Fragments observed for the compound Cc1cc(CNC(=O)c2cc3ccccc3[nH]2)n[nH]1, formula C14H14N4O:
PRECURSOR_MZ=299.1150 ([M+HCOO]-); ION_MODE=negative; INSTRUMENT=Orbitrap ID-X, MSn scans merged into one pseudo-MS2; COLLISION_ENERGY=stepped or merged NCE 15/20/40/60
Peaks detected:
+++, 30-100%: m/z 41.9983 [CNO-]	159.0562 [C9H7N2O-]	253.1094 [C14H13N4O-]
++, 5-30%: m/z 116.0506 [C8H6N-]
